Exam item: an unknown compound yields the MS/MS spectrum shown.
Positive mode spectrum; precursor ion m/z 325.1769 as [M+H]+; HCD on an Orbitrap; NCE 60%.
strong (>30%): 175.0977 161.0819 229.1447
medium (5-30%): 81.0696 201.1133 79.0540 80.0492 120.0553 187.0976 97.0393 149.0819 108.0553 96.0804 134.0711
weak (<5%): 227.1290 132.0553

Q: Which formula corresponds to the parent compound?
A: C17H20N6O
Q: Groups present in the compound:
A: aniline nitrogen; piperidine; pyrazole; pyrimidine
Q: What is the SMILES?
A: Cc1cc(N2CCCC(COc3ncccn3)C2)n2nccc2n1
